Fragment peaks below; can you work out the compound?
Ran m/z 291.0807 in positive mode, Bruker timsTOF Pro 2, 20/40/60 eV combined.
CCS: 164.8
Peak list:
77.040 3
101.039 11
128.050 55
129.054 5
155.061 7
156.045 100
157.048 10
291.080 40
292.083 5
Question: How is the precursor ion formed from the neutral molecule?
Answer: [M+H]+
Question: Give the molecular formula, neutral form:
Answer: C14H14N2O3S
Question: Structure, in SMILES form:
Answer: O=C(NC1CCS(=O)(=O)C1)c1cccc2cccnc12
